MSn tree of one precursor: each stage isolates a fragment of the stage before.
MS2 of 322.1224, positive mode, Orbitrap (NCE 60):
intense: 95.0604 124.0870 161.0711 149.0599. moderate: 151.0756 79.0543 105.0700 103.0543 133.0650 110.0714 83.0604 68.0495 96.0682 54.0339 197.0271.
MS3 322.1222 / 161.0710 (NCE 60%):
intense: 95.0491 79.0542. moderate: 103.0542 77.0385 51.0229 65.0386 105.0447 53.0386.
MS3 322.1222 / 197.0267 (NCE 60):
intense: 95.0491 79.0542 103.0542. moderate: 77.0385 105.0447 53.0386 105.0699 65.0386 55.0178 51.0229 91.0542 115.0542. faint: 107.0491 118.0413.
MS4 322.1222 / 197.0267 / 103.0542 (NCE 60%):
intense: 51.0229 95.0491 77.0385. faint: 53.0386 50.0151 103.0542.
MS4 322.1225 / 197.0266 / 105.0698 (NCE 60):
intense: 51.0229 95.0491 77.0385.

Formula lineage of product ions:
C15H20N3O3S+, minus C6H11N3 gives C9H9O3S+, minus CH2O3S gives C8H7+
C15H20N3O3S+, minus C6H11N3 gives C9H9O3S+, minus CO3S gives C8H9+
1. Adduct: [M+H]+
2. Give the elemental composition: C15H19N3O3S
3. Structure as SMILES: CC1Cc2cc(S(=O)(=O)N(C)Cc3cnn(C)c3)ccc2O1
